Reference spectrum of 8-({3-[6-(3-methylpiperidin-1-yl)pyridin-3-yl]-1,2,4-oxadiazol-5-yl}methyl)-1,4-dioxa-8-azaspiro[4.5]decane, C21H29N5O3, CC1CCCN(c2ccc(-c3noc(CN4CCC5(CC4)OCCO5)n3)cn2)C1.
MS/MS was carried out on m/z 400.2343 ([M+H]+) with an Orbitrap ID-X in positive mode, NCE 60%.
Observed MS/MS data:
# Intense (over 30%)
55.0542; 132.0556; 156.1018; 202.1338
# Moderate (5 to 30%)
83.0854; 99.0439; 128.0705; 200.1181
